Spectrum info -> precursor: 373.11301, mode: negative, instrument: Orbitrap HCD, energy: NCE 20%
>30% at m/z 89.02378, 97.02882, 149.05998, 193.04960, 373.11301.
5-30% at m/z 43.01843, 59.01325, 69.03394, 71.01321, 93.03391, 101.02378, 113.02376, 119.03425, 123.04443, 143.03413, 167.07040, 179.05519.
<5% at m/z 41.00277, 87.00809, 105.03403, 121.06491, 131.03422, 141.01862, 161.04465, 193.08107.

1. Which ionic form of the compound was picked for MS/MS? [M-H]-
2. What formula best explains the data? C16H22O10
3. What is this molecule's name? Secologanic acid
4. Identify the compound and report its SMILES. C=CC1C(OC2OC(CO)C(O)C(O)C2O)OC=C2C(=O)OC(O)CC21
